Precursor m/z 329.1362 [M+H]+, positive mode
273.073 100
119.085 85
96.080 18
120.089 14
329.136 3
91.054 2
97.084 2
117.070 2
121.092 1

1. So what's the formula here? C15H16N6O3
2. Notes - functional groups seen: ester; pyridine; pyrazole
3. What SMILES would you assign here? CC(C)(C)OC(=O)c1ccc(-n2[nH]cc(-n3ccnn3)c2=O)nc1
4. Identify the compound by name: IOX4
5. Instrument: Orbitrap ID-X
6. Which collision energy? 20% (normalized)
